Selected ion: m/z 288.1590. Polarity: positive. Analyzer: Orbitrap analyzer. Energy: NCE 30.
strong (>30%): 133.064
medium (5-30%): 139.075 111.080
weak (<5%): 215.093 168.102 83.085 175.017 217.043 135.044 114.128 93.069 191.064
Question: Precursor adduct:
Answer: [M+H]+
Question: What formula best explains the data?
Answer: C17H21NO3
Question: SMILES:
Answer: O=C(NCc1cccc2c1OCC2)C12CCCC1OCC2
